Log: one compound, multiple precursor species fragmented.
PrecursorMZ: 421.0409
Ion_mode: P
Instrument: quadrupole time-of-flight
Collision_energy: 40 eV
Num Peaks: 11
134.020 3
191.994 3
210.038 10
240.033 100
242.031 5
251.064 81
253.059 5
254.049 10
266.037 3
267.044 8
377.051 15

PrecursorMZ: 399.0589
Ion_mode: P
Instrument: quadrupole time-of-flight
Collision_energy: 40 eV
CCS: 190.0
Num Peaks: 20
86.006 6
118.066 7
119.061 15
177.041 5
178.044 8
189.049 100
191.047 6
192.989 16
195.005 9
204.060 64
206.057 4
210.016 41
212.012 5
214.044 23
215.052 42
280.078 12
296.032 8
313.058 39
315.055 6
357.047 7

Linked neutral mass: 398.0517 from 421.0409 as [M+Na]+, 398.0516 from 399.0589 as [M+H]+
Question: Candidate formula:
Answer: C18H14N4O3S2
Question: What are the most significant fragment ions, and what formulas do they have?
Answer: from the [M+Na]+ precursor, 377.051 C17H14N4NaOS2+; 254.049 C12H11N2NaOS+; 240.033 C11H9N2NaOS+
Question: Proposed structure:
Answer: O=c1oc(-c2cccs2)nn1Cc1csc(N(C(C)=O)c2ccccc2)n1
